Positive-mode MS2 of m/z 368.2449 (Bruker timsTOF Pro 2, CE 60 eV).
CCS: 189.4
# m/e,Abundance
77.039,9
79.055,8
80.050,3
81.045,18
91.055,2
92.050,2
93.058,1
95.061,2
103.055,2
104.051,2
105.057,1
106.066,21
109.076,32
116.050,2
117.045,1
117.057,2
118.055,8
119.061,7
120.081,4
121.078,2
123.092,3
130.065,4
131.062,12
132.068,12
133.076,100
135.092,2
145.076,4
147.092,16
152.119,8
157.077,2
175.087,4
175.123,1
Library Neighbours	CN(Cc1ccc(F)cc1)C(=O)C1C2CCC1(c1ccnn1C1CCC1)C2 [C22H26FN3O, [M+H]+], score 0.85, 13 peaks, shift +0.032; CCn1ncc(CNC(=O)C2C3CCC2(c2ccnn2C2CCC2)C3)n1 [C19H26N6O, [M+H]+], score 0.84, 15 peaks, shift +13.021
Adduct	[M+H]+
Formula	C21H29N5O
Fragments	147.092 C9H11N2+; 133.076 C8H9N2+; 109.076 C6H9N2+; 106.066 C7H8N+; 81.045 C4H5N2+
Smiles	CC(C)n1nccc1C12CCC(C1)C2C(=O)N1CCCc2c(cnn2C)C1
